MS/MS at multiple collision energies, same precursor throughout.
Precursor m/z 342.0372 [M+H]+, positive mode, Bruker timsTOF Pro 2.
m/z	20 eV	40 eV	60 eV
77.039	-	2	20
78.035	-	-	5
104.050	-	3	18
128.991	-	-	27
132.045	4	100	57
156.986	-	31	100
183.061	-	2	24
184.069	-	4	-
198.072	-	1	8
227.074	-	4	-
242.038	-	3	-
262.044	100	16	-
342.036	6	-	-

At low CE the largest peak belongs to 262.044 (C14H10ClFNO+); by high CE, 156.986 (C7H3ClFO+) is largest.
Which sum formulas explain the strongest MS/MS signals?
262.044 C14H10ClFNO+, 156.986 C7H3ClFO+, 128.991 C6H3ClF+, 104.050 C7H6N+
Top-ranked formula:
C15H13ClFNO3S
Inferred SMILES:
c1cc(CS(C)(=O)=O)cc(NC(=O)c2ccc(Cl)cc2F)c1
